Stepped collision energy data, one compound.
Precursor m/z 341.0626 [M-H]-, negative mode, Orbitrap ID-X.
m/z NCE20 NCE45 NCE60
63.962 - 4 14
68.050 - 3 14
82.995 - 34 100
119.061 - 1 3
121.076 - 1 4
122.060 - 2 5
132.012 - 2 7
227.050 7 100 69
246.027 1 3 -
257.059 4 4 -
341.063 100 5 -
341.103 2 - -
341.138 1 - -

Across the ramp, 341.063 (C14H17N2O4S2-) is the base peak at the low end and 82.995 (C4H3S-) at the high end.
FRAGMENTS	227.050 C9H11N2O3S-, 82.995 C4H3S-, 68.050 C4H6N-, 63.962 O2S-
FORMULA	C14H18N2O4S2
SMILES	Cc1noc(C)c1S(=O)(=O)NC1(c2cccs2)CCOCC1
